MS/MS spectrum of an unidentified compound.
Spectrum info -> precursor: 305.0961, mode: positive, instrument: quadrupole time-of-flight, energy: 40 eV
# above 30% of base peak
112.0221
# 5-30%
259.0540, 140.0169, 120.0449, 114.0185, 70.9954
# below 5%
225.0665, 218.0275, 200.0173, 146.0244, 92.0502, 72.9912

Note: [M+H]+ assumed; M = 305.0961 - 1.0073 = 304.0888 Da.
Of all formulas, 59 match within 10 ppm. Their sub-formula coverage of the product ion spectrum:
C8H16N8OS2 -0.1 ppm, 90%
C12H17FN2O4S -1.6 ppm, 89%
C15H16N2O3S +2.2 ppm, 96%
C10H17ClN6OS +5.0 ppm, 96%
C9H17N6O2PS +5.6 ppm, 96%
Coverage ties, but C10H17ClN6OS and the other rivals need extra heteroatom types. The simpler C15H16N2O3S is right (+2.2 ppm; RDBE 9).
Explained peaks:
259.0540 C13H11N2O2S+, loss of ethanol (C2H6O)
140.0169 C6H6NOS+, loss of C9H11NO2
120.0449 C7H6NO+, loss of C8H11NO2S
112.0221 C5H6NS+, loss of C10H11NO3
Solution: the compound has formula C15H16N2O3S and SMILES CCOC(=O)c1ccccc1NC(=O)Cc1csc(C)n1.
